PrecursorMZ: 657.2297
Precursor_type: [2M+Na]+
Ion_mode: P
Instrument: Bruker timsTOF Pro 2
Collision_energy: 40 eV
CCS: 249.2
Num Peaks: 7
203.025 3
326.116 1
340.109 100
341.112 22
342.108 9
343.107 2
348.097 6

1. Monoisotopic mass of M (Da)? 317.1198
2. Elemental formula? C16H19N3O2S
3. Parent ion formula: C32H38N6NaO4S2+
4. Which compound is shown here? 3-[(2-cyclopropyl-1,3-thiazol-4-yl)methyl]-1-(4,5,6,7-tetrahydro-1-benzofuran-4-yl)urea
5. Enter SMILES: O=C(NCc1csc(C2CC2)n1)NC1CCCc2occc21
